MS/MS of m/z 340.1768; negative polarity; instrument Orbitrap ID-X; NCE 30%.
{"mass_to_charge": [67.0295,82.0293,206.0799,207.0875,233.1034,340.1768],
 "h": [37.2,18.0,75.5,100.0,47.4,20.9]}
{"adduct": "[M-H]-", "candidate_formulas": "C13H24ClN9 (-0.7 ppm), C15H29F2NO3S (+1.3 ppm), C18H23N5O2 (-3.2 ppm), C18H28FNO2S (+4.7 ppm); 16 CHNOPSFCl formulas within 5 ppm", "formula": "C18H23N5O2", "smiles": "Cc1ccc(N2CCN(CC(=O)NCCCn3ccnc3)C2=O)cc1"}
